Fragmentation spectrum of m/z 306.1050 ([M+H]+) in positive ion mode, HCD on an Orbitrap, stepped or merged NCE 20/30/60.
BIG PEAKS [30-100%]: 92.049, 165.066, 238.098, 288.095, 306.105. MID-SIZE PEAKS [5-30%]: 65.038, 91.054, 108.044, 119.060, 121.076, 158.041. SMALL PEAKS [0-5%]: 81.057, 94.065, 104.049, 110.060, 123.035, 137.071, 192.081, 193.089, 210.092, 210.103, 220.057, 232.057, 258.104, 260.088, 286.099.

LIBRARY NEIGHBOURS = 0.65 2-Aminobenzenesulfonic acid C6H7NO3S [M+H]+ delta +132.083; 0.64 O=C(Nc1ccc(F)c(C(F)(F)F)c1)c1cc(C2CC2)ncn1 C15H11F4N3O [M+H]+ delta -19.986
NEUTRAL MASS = 305.0976
FORMULA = C15H13F2N3O2
FRAGMENTS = 288.095 C15H12F2N3O+; 238.098 C14H12N3O+; 92.049 C6H6N+
NEUTRAL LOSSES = H2O (water) to 288.095
GROUPS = amide, benzene ring
SMILES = O=C(Nc1ccc(OC(F)F)cc1)c1cc2c(nn1)CCC2
